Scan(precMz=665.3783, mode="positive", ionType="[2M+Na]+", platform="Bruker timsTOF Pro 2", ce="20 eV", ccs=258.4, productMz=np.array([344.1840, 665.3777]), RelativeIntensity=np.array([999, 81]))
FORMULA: C18H27NO4
